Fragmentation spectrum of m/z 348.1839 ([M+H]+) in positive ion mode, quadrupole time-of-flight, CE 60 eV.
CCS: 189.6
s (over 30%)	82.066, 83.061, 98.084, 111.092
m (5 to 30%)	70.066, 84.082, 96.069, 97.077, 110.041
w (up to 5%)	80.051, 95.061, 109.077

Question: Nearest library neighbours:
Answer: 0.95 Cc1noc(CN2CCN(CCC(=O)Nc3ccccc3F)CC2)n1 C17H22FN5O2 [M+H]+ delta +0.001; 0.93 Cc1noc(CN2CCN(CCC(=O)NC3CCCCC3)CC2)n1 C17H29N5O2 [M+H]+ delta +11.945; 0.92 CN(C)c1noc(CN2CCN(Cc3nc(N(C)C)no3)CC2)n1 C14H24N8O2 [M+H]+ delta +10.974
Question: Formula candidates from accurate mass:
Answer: C17H22FN5O2 (+2.5 ppm), C11H24F3N5O4 (-4.1 ppm), C18H31Cl2NO (-4.7 ppm), C12H22F5N5O (+6.3 ppm), C15H30N3O2PS (-8.7 ppm); 39 CHNOPSFCl formulas within 10 ppm
Question: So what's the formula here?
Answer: C17H22FN5O2
Question: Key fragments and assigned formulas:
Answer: 111.092 C6H11N2+; 110.041 C6H5FN+; 98.084 C5H10N2+; 97.077 C5H9N2+; 84.082 C5H10N+; 83.061 C4H7N2+; 82.066 C5H8N+; 70.066 C4H8N+
Question: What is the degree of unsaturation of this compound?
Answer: 9
Question: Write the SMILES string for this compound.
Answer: C(=O)(CCN1CCN(Cc2nc(C)no2)CC1)Nc1cccc(F)c1
